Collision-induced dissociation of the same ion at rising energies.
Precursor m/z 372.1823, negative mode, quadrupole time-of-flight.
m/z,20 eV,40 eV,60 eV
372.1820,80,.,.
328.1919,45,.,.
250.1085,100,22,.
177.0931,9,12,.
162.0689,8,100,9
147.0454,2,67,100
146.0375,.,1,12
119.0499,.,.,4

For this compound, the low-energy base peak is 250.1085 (C13H16NO4-) and the high-energy base peak is 147.0454 (C9H7O2-).
adduct	[M-H]-
fragments	328.1919 C20H26NO3-, 250.1085 C13H16NO4-, 177.0931 C11H13O2-, 162.0689 C10H10O2-, 147.0454 C9H7O2-, 146.0375 C9H6O2-
formula	C21H27NO5
smiles	COc1cc2c(cc1OC)C(CC(=O)O)N(C(=O)CC1C=CCCC1)CC2
